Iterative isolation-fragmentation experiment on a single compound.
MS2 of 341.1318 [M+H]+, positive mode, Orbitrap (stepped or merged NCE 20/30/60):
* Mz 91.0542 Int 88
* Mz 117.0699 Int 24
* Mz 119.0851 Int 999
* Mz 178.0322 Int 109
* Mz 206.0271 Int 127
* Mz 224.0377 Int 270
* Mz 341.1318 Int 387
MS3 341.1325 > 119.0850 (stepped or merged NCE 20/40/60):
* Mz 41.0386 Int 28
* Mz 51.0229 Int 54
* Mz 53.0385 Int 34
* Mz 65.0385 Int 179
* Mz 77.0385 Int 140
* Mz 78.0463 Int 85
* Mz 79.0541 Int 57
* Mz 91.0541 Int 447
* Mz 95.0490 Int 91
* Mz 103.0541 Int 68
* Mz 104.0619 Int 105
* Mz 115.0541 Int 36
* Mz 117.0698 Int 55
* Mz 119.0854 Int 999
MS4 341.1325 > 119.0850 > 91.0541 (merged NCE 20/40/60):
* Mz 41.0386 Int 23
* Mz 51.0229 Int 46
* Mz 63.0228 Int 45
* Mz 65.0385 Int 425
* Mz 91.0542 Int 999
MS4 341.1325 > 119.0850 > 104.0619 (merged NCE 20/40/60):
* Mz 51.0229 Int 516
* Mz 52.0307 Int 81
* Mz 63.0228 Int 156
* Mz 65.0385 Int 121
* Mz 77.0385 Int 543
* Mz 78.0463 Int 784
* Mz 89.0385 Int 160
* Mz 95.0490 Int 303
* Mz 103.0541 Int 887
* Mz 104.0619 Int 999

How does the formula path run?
C19H21N2O2S+ -(C10H10N2O2S)-> C9H11+ -(C2H4)-> C7H7+
C19H21N2O2S+ -(C10H10N2O2S)-> C9H11+ -(CH3)-> C8H8+
Which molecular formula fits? C19H20N2O2S. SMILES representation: Cc1ccc(C)c(CNC(=O)c2c(C)sc3ccn(C)c(=O)c23)c1. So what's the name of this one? N-[(2,5-DIMETHYLPHENYL)METHYL]-2,5-DIMETHYL-4-OXO-4H,5H-THIENO[3,2-C]PYRIDINE-3-CARBOXAMIDE.
